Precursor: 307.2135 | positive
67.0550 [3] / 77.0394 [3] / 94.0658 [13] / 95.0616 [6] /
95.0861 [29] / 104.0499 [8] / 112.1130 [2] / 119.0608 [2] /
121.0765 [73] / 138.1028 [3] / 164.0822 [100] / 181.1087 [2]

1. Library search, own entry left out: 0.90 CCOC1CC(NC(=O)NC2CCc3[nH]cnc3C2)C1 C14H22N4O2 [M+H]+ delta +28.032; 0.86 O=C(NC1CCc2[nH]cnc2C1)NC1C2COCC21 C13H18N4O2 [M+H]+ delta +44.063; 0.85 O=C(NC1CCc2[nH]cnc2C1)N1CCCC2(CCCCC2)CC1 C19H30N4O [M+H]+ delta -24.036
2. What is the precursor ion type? [M+H]+
3. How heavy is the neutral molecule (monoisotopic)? 306.2056
4. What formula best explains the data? C16H26N4O2
5. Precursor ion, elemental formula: C16H27N4O2+
6. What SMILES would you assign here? COCC1CCC(NC(=O)NC2CCc3[nH]cnc3C2)CC1
7. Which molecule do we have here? 1-[4-(methoxymethyl)cyclohexyl]-3-(4,5,6,7-tetrahydro-1H-1,3-benzodiazol-5-yl)urea
8. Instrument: Bruker timsTOF Pro 2
9. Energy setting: 40 eV
10. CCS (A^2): 182.6
